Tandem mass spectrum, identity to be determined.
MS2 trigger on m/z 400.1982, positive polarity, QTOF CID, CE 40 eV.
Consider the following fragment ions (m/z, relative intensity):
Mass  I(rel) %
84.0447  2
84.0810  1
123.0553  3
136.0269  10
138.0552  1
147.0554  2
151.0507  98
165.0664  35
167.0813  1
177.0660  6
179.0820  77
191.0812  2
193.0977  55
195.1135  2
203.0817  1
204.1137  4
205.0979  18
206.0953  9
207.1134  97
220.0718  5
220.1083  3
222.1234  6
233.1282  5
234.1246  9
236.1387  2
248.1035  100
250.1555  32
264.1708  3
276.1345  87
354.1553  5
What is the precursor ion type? [M+H]+
Which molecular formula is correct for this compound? C20H25N5O4
Which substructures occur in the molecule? ester, methoxy, aniline nitrogen, urea, pyridine
Structure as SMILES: CCOC(=O)c1ccc(N2CCCN(C(=O)Nc3cccnc3OC)CC2)nc1
